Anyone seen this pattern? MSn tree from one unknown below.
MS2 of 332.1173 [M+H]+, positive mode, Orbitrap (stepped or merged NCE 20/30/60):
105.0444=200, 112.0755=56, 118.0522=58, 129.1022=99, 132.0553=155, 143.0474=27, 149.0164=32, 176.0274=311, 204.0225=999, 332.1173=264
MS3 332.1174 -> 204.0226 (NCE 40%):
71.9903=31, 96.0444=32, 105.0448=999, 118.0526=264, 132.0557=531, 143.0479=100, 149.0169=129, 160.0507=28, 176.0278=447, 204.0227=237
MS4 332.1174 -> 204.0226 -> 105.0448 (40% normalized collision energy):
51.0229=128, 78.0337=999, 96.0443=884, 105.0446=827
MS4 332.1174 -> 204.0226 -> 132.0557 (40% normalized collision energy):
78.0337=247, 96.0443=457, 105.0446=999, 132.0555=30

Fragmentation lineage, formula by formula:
C15H18N5O2S+ -(C6H12N2O)-> C9H6N3OS+ -(C3HNOS)-> C6H5N2+
Question: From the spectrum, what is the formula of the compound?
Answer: C15H17N5O2S
Question: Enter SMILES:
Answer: NC(=O)C1CCN(C(=O)c2snc(-c3ccccn3)c2N)CC1
Question: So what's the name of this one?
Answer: 1-[4-AMINO-3-(PYRIDIN-2-YL)-1,2-THIAZOLE-5-CARBONYL]PIPERIDINE-4-CARBOXAMIDE
